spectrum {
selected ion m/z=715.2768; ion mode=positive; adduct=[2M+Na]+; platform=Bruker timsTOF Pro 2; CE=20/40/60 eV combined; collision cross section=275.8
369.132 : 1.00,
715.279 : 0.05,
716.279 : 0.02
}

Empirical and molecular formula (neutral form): C20H18N4O2. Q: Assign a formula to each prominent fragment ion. 369.132 C20H18N4NaO2+.
